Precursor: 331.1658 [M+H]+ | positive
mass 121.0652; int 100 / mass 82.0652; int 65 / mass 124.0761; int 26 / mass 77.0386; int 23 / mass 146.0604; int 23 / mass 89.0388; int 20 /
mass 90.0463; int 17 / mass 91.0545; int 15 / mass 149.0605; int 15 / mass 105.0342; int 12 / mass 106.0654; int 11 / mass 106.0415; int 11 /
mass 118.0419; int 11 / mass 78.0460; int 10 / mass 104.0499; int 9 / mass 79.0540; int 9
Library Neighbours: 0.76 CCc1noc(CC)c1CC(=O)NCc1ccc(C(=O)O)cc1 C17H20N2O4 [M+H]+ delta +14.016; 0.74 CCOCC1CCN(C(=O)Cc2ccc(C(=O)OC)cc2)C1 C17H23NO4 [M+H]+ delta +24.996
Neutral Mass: 330.1580
Formula: C18H22N2O4
Groups: ester; amide; methoxy; benzene ring
Smiles: N(Cc1ccc(C(=O)OC)cc1)C(=O)CC(C)c1c(C)noc1C
Instrument: Bruker timsTOF Pro 2
Collision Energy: 60 eV
Ccs: 166.5
